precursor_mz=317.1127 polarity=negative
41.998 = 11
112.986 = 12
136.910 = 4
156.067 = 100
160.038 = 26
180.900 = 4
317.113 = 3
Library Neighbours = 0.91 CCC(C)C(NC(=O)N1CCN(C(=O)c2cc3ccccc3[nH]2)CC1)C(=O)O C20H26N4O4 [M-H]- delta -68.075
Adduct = [M-H]-
Candidate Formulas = C10H19N6O4P (-1.8 ppm), C11H19ClN6O3 (-2.3 ppm), C14H17F3N2O3 (+2.7 ppm); 25 CHNOPSFCl formulas within 5 ppm
Formula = C14H17F3N2O3
Groups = alcohol; urea; benzene ring; trifluoromethyl
Smiles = O=C(NCC1(O)CCOCC1)Nc1ccccc1C(F)(F)F
Instrument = Orbitrap ID-X
Collision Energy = 20% (normalized)
